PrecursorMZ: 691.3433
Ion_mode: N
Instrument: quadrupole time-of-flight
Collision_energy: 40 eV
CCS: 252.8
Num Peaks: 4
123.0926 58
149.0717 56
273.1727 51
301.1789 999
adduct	[2M-H]-
neutral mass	346.1753
formula	C16H22N6O3
fragments	301.1789 C15H21N6O-, 149.0717 C8H9N2O-, 123.0926 C7H11N2-
smiles	c1c(CCC(=O)N2CCCC(n3cc(C(=O)O)nn3)C2)c(C)nn1C
name	1-{1-[3-(1,3-dimethyl-1H-pyrazol-4-yl)propanoyl]piperidin-3-yl}-1H-1,2,3-triazole-4-carboxylic acid
